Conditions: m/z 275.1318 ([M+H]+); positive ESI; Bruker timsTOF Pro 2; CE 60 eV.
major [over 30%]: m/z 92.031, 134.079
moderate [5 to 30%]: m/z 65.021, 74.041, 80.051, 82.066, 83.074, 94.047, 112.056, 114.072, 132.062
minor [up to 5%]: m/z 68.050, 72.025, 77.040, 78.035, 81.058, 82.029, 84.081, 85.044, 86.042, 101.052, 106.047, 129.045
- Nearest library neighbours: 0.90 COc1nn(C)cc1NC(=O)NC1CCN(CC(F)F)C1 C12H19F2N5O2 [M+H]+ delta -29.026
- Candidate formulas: C11H16F2N4O2 (+1.4 ppm), C14H18N4S (-2.5 ppm), C16H19ClN2 (+3.1 ppm), C6H17ClF2N8 (+4.5 ppm), C10H21ClF2N2O2 (-5.2 ppm); 17 CHNOPSFCl formulas within 10 ppm
- Write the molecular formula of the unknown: C11H16F2N4O2
- What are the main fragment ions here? 134.079 C6H10F2N+; 132.062 C6H8F2N+; 94.047 C3H6F2N+; 92.031 C3H4F2N+; 83.074 C5H9N+
- Calc. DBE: 5
- What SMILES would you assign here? Cc1nocc1NC(=O)NC1CCN(CC(F)F)C1
